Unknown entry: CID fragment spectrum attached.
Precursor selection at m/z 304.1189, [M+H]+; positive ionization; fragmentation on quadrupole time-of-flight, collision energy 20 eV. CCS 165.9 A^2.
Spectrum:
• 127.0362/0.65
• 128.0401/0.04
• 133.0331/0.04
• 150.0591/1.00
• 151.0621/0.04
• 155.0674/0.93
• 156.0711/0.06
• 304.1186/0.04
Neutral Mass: 303.1105
Precursor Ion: C14H20F2NO2S+
Fragments: 155.0674 C9H9F2+; 150.0591 C5H12NO2S+; 133.0331 C5H9O2S+; 127.0362 C7H5F2+
Formula: C14H19F2NO2S
Rdbe: 5
Groups: secondary amine, benzene ring, aryl fluoride
Smiles: CCC(NCC1CCCS1(=O)=O)c1ccc(F)cc1F
